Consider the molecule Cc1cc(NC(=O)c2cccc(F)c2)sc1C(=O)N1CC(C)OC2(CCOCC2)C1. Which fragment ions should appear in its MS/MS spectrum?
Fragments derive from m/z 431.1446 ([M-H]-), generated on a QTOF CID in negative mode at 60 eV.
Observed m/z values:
200.0746[100]
234.0395[68]
308.1198[49]
138.0023[45]
431.1435[39]
110.0070[38]
232.0236[34]
111.0145[30]
106.0298[25]
95.0305[23]
233.0316[19]
82.9964[18]
CCS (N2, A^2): 209.6
